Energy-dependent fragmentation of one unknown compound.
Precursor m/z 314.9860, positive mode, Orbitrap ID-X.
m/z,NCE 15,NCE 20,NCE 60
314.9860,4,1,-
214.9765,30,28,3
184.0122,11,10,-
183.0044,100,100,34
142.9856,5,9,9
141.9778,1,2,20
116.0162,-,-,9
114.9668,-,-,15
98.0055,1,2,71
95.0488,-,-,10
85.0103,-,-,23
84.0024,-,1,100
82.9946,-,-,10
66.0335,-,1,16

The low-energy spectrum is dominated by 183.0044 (C7H7N2S2+), the high-energy spectrum by 84.0024 (C4H4S+).
adduct	[M+H]+
fragments	214.9765 C7H7N2S3+; 184.0122 C7H8N2S2+; 183.0044 C7H7N2S2+; 114.9668 C4H3S2+; 85.0103 C4H5S+; 84.0024 C4H4S+; 82.9946 C4H3S+
formula	C10H10N4S4
name	2-methyl-5-({4-[(5-methyl-1,3,4-thiadiazol-2-yl)sulfanyl]-2-butynyl}sulfanyl)-1,3,4-thiadiazole
smiles	Cc1nnc(SCC#CCSc2nnc(C)s2)s1
